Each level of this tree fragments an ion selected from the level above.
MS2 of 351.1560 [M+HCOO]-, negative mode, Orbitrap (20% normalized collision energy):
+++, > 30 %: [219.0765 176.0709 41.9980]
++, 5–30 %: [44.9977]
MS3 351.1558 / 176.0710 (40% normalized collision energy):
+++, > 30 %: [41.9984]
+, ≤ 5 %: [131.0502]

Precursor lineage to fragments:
C17H23N2O6-, minus C7H13NO4 gives C10H10NO2-
formula	C16H22N2O4
smiles	N(C(=O)OC1CCCC1)C(Cc1ccccc1)C(O)C(N)=O
